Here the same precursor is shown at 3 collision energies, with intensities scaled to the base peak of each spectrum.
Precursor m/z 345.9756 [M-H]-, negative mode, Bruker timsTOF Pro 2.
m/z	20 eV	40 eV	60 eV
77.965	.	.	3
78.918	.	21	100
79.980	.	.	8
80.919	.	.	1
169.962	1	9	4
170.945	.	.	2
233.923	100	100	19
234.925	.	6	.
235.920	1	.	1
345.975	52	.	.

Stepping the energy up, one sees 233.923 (C6H5BrNO2S-) lose its lead to 78.918 (Br-).
{"fragments": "233.923 C6H5BrNO2S-, 78.918 Br-", "formula": "C12H14BrNO4S", "smiles": "O=C(O)C1(CNS(=O)(=O)c2ccc(Br)cc2)CCC1", "name": "1-[(4-bromobenzenesulfonamido)methyl]cyclobutane-1-carboxylic acid"}
